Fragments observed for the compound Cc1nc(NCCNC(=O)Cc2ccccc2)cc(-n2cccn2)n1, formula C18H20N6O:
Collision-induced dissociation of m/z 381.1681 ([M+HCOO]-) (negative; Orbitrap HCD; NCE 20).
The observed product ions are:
(44.998, 24)
(217.120, 33) [C10H13N6-]
(243.099, 2) [C11H11N6O-]
(335.162, 100) [C18H19N6O-]
